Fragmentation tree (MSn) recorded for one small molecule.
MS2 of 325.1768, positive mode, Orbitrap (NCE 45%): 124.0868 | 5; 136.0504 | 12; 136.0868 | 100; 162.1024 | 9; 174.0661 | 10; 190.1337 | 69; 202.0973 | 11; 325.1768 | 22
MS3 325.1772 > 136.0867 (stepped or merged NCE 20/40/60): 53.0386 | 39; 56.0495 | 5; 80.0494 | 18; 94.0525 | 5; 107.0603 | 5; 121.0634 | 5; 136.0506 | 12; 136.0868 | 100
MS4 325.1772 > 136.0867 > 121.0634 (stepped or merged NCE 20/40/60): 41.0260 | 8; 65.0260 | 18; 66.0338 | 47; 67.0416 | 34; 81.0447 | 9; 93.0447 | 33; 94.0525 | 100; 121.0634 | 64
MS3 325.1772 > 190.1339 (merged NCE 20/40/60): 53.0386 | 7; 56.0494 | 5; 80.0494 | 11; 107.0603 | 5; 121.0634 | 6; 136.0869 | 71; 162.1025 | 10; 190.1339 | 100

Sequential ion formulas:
C17H21N6O+ -(C10H11N3O)-> C7H10N3+ -(CH3)-> C6H7N3+
C17H21N6O+ -(C6H5N3O)-> C11H16N3+
ADDUCT	[M+H]+
FORMULA	C17H20N6O
SMILES	c12ncccc1[nH]c(=O)n2C1CCN(c2cc(CC)ncn2)CC1
